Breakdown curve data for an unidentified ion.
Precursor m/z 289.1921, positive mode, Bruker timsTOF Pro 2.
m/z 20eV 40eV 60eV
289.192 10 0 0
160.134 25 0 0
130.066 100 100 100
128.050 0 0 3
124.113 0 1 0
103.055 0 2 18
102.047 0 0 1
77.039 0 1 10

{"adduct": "[M+H]+", "fragments": "160.134 C8H18NO2+; 130.066 C9H8N+; 77.039 C6H5+", "formula": "C17H24N2O2", "smiles": "c12cc(CN(C)CC(O)C3(O)CCCC3)ccc1cc[nH]2"}
